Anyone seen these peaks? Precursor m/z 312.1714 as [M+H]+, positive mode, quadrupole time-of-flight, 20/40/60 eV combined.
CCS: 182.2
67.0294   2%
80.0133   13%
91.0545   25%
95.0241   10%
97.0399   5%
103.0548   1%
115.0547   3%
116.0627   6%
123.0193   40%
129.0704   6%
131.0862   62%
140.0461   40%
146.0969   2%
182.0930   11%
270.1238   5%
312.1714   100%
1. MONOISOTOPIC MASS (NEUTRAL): 311.1634
2. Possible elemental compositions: C13H24F3N3S (-0.6 ppm), C9H23FN7O2P (+2.0 ppm), C18H21N3O2 (+2.4 ppm), C8H19F2N9O2 (+3.7 ppm), C15H25ClF3N (+4.4 ppm); 24 CHNOPSFCl formulas within 10 ppm
3. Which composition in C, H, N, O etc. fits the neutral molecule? C18H21N3O2
4. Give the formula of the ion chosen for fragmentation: C18H22N3O2+
5. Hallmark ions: 91.0545 = benzyl/tropylium
6. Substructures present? amide; benzene ring
7. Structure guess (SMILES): CCCn1nc(C(=O)NC2CCCc3ccccc32)ccc1=O
